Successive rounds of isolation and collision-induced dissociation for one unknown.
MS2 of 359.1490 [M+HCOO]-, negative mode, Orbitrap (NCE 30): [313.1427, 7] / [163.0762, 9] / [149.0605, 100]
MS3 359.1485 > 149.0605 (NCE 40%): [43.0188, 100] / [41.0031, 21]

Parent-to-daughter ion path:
C20H23O6- -(C11H14O4)-> C9H9O2-
FORMULA	C19H22O4
CLASS	Linear diarylheptanoids
NP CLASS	Shikimates and Phenylpropanoids / Diarylheptanoids / Linear diarylheptanoids
NAME	Platyphyllonol
SMILES	O=C(CCc1ccc(O)cc1)CC(O)CCc1ccc(O)cc1
REPORTED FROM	Alnus japonica, Curcuma kwangsiensis, Curcuma comosa, among others
